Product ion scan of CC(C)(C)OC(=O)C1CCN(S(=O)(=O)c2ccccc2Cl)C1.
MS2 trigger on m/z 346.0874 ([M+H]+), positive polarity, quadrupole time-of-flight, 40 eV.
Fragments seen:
70.066[162]
87.034[90]
98.061[208]
111.000[999]
114.056[100]
174.963[329]
244.015[111]
Ion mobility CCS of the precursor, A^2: 176.0
